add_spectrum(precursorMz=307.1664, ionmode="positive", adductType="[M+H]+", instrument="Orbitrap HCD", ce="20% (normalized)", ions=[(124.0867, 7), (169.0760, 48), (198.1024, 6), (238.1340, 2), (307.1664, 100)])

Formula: C17H18N6
Precursor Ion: C17H19N6+
Smiles: c1ncc(-c2ccc(CN3CC(Cn4cncn4)C3)cc2)cn1
